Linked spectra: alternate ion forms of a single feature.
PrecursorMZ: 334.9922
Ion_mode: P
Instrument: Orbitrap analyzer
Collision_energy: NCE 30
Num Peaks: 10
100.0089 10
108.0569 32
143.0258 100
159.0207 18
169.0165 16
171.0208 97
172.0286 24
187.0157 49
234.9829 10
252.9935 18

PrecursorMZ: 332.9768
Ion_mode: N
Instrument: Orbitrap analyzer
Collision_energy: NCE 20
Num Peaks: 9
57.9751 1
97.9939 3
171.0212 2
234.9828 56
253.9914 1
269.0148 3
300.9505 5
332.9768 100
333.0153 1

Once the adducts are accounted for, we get 333.9849 from 334.9922 as [M+H]+, 333.9841 from 332.9768 as [M-H]-.
Based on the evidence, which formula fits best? C11H11ClN2O4S2
Label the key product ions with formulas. from the [M+H]+ precursor, 234.9829 C8H8ClO4S+; 172.0286 C8H9ClO2+; 171.0208 C8H8ClO2+; 159.0207 C7H8ClO2+; 143.0258 C7H8ClO+
Write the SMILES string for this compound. COc1cc(S(=O)(=O)Nc2nccs2)c(OC)cc1Cl
